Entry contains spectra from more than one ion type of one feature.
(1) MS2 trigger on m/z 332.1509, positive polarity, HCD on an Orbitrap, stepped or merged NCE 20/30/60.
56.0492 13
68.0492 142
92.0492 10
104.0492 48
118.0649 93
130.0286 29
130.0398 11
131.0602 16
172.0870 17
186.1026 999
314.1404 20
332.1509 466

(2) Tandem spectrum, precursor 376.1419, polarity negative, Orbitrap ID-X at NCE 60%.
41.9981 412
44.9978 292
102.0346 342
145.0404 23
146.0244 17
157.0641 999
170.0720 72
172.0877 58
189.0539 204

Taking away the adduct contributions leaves 331.1436 from 332.1509 as [M+H]+; 331.1437 from 376.1419 as [M+HCOO]-.
formula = C19H17N5O
fragments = from the [M+HCOO]- precursor, 172.0877 C10H10N3-, 170.0720 C10H8N3-, 157.0641 C9H7N3-, 102.0346 C7H4N-, 41.9981 CNO-
smiles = Cn1c(CCNC(=O)c2cccc(C#N)c2)nnc1-c1ccccc1
